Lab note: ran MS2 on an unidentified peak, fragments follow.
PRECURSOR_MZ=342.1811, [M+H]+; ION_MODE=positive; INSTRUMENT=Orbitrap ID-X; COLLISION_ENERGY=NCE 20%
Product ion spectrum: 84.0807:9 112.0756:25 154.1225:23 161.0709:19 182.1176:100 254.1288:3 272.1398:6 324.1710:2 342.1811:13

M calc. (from [M+H]+): 342.1811 - 1.0073 = 341.1738 Da
Of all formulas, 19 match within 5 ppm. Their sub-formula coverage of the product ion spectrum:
C19H23N3O3 -0.3 ppm, 100%
C10H25FN7O3P -0.7 ppm, 100%
C13H24N7O2P +2.7 ppm, 99%
Parsimony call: C19H23N3O3 (-0.3 ppm, RDBE 10) beats C10H25FN7O3P, which covers the fragments equally but needs more heteroatom kinds.
Main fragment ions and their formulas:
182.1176 C10H16NO2+, loss of C9H8N2O
161.0709 C9H9N2O+, loss of C10H15NO2
154.1225 C9H16NO+, loss of C10H8N2O2
112.0756 C6H10NO+, loss of C13H14N2O2
84.0807 C5H10N+, loss of C14H14N2O3; tetrahydropyridinium (piperidine type)
Fragment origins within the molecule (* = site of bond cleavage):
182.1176 *C(=O)C1CCCN(C(=O)CCC)C1
161.0709 *Nc1cccc2c(=O)[nH]ccc12
154.1225 *C1CCCN(C(=O)CCC)C1
84.0807 *C1CCCN(*)C1
The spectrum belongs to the C19H23N3O3 compound CCCC(=O)N1CCCC(C(=O)Nc2cccc3c(=O)[nH]ccc23)C1.
